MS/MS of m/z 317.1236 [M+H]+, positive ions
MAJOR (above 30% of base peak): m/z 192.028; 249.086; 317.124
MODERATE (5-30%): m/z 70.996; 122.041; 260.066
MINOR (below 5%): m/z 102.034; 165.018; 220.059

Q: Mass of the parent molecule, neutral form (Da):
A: 316.1158
Q: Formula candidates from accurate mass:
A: C15H24O3S2 (-1.1 ppm), C10H25ClN4OS2 (+1.6 ppm), C16H17FN4S (+1.7 ppm), C14H19F2N2O2P (+3.5 ppm), C11H23F2N2O2PS (-7.2 ppm); 52 CHNOPSFCl formulas within 10 ppm
Q: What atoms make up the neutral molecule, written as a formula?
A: C16H17FN4S
Q: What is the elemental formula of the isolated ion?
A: C16H18FN4S+
Q: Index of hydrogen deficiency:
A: 10
Q: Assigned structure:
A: CC(Cn1cccn1)NCc1csc(-c2ccccc2F)n1
Q: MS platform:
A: Bruker timsTOF Pro 2
Q: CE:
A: stepped 20/40/60 eV
Q: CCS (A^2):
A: 172.8
